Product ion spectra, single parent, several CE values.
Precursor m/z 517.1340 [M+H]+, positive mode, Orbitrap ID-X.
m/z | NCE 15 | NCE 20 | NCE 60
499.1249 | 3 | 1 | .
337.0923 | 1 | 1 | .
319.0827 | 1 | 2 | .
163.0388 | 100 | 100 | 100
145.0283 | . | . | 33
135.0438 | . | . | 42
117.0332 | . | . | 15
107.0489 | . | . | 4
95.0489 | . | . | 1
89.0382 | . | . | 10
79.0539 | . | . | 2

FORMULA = C25H24O12
NP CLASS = Shikimates and Phenylpropanoids; Phenylpropanoids (C6-C3); Cinnamic acids and derivatives
SMILES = O=C(C=Cc1ccc(O)c(O)c1)OC1CC(O)(C(=O)O)CC(O)C1OC(=O)C=Cc1ccc(O)c(O)c1
